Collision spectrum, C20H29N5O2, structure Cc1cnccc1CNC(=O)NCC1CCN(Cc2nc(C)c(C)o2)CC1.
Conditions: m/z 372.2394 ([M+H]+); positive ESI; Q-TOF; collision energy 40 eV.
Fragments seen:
strong (>30%): 275.187 153.103 149.071 110.097 110.061
medium (5-30%): 232.144 141.103 127.122
CCS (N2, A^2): 184.7
